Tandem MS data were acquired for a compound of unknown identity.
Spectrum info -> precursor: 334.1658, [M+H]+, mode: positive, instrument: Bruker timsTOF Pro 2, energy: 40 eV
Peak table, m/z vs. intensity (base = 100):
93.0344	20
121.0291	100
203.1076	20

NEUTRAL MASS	333.1576
PRECURSOR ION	C18H24NO5+
FRAGMENTS	203.1076 C13H15O2+, 121.0291 C7H5O2+, 93.0344 C6H5O+
FORMULA	C18H23NO5
RDBE	8
GROUPS	carboxylic acid; amide; benzene ring; morpholine
NAME	4-[3-(cyclohexyloxy)benzoyl]morpholine-3-carboxylic acid
SMILES	O(c1cccc(C(=O)N2CCOCC2C(=O)O)c1)C1CCCCC1
